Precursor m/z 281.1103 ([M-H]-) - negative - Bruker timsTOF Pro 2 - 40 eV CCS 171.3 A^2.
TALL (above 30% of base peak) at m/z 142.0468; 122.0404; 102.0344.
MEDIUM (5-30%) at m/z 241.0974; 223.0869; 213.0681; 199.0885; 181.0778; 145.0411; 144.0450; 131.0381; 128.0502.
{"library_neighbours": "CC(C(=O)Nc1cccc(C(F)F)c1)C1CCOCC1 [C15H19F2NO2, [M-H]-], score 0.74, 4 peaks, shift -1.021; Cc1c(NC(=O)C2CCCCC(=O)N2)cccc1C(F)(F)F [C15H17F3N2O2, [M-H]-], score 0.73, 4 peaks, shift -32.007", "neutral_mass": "282.1180", "formula": "C14H16F2N2O2", "precursor_ion": "C14H15F2N2O2-", "smiles": "CC1(C(=O)Nc2ccccc2C(F)F)CCNC(=O)C1"}
